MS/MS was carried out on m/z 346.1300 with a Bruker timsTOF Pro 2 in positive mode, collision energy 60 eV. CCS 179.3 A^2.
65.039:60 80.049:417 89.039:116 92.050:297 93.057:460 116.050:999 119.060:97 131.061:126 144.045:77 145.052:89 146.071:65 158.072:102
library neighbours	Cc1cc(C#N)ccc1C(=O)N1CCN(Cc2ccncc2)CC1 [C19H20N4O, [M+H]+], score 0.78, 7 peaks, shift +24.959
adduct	[M+H]+
candidate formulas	C11H17ClFN9O (-0.4 ppm), C19H15N5O2 (+0.4 ppm), C15H20FNO7 (+1.0 ppm), C10H22Cl2FN7O (-5.7 ppm); 62 CHNOPSFCl formulas within 10 ppm
formula	C19H15N5O2
smiles	O=C(Nc1cnn(Cc2ccncc2)c1)c1cc(O)nc2ccccc12
